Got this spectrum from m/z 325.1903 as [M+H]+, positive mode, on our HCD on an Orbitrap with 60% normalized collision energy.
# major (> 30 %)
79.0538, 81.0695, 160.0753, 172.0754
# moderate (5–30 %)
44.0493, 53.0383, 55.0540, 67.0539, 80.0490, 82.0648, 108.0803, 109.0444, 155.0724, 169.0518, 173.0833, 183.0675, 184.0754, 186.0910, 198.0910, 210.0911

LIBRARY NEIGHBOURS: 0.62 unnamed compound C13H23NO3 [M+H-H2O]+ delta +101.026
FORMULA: C20H24N2O2
FRAGMENTS: 184.0754 C12H10NO+, 172.0754 C11H10NO+, 160.0753 C10H10NO+, 81.0695 C6H9+, 79.0538 C6H7+
CLASS: Cinchona alkaloids
SMILES: C=CC1CN2CCC1CC2C(O)c1ccnc2ccc(OC)cc12
